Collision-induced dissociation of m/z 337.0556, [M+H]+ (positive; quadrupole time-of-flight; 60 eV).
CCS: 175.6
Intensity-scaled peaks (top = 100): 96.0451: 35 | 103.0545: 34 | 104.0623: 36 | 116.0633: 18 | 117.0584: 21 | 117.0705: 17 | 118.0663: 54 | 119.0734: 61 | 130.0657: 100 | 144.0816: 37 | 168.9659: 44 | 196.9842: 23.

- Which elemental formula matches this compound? C15H17BrN2O2
- Compound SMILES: Cc1oncc1CN1CCOC(c2cccc(Br)c2)C1
